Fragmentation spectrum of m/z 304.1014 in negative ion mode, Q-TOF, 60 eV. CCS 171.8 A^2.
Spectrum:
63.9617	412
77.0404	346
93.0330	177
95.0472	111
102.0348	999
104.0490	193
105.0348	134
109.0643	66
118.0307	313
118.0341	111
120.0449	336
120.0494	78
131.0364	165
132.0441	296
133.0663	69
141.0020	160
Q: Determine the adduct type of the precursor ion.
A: [M-H]-
Q: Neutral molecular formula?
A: C16H19NO3S
Q: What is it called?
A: N-(1,1-dioxo-3,4-dihydro-2H-1lambda6-benzothiopyran-4-yl)cyclohex-3-ene-1-carboxamide
Q: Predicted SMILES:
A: O=C(NC1CCS(=O)(=O)c2ccccc21)C1CC=CCC1
